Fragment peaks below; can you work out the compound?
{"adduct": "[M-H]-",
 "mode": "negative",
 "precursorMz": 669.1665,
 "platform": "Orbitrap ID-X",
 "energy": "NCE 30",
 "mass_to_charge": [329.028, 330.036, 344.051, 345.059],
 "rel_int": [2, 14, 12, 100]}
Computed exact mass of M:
670.1745
Q: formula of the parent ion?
C29H33O18-
What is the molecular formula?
C29H34O18
Total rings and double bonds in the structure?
13
Likely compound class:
Flavonoid glycosides
Natural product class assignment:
Shikimates and Phenylpropanoids / Flavonoids / Flavonols
Anyone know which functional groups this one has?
phenol; alcohol; methoxy; glycoside; benzene ring
Name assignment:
Spinacetin 3-gentiobioside
Suggested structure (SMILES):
COc1cc(-c2oc3cc(O)c(OC)c(O)c3c(=O)c2OC2OC(COC3OC(CO)C(O)C(O)C3O)C(O)C(O)C2O)ccc1O
Most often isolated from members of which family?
Chenopodiaceae
